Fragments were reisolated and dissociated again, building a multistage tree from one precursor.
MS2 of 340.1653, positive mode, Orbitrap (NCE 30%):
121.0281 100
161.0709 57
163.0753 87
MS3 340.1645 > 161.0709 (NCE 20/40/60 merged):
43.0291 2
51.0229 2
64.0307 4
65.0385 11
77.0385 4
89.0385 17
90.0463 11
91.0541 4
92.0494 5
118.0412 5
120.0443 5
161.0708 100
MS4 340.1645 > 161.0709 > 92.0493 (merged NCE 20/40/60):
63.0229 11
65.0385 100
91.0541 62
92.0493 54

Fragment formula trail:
C19H22N3O3+ -(C10H13NO2)-> C9H9N2O+ -(C3H3NO)-> C6H6N+
{"adduct": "[M+H]+", "formula": "C19H21N3O3", "smiles": "CC(C)Oc1ccc(C(=O)NCc2cc(-c3ccco3)n(C)n2)cc1"}
